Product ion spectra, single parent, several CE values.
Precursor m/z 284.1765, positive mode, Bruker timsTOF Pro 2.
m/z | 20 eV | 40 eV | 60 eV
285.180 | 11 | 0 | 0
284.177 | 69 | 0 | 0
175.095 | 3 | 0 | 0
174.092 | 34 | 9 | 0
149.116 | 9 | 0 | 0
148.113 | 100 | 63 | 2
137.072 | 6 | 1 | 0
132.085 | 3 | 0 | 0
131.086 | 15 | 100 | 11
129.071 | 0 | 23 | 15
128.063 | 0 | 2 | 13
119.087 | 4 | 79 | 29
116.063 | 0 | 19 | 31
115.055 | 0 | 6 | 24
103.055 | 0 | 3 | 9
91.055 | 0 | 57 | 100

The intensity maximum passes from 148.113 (C10H14N+) at low energy to 91.055 (C7H7+) at high energy.
{"adduct": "[M+H]+", "fragments": "174.092 C11H12NO+; 148.113 C10H14N+; 131.086 C10H11+; 129.071 C10H9+; 128.063 C10H8+; 119.087 C9H11+; 116.063 C9H8+; 115.055 C9H7+", "formula": "C17H21N3O", "name": "N-{[1-(cyanomethyl)cyclopropyl]methyl}-2,3,4,5-tetrahydro-1H-3-benzazepine-3-carboxamide", "smiles": "C(NC(=O)N1CCc2ccccc2CC1)C1(CC#N)CC1"}
